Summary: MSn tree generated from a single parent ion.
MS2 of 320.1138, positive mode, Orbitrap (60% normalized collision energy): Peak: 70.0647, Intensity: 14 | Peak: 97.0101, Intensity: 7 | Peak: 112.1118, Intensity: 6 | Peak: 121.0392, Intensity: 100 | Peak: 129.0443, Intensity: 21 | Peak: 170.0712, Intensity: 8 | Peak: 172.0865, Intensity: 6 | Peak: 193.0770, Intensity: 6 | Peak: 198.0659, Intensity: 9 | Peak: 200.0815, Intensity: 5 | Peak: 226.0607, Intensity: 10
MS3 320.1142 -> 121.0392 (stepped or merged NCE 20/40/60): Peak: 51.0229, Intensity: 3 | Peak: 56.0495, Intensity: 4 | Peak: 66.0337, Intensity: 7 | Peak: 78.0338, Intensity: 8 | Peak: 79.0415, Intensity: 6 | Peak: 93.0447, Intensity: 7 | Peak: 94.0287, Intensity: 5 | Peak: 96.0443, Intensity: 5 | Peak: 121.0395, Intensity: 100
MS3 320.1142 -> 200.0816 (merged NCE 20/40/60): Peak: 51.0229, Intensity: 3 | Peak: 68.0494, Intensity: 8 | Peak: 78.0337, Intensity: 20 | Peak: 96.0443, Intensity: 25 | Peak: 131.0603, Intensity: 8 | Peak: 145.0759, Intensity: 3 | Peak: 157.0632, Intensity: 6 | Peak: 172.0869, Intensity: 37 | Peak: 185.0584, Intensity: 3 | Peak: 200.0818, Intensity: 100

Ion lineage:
C17H14N5O2+ -(C11H9N3O)-> C6H5N2O+
C17H14N5O2+ -(C6H4N2O)-> C11H10N3O+
1. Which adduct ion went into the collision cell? [M+H]+
2. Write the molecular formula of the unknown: C17H13N5O2
3. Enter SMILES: Cn1c(C(=O)Nc2cccnc2)cc2c(=O)n3ccccc3nc21
